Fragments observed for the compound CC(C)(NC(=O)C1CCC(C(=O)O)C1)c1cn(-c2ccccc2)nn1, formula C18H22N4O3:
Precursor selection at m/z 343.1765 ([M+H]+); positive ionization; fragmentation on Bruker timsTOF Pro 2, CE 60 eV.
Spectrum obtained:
{(158.096;18) (157.089;19) (156.081;11) (143.074;100) (142.067;10) (130.066;9) (117.059;11) (116.062;8) (115.055;19) (104.050;69) (91.055;13) (77.039;89)}
Ion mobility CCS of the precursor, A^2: 183.8
